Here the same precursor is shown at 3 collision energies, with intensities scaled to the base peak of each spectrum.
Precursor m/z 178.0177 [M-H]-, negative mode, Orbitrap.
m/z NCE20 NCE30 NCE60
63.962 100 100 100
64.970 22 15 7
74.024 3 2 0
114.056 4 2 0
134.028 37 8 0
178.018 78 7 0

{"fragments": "134.028 C4H8NO2S-; 64.970 HO2S-; 63.962 O2S-", "formula": "C5H9NO4S", "smiles": "O=C(O)CN1CCCS1(=O)=O"}
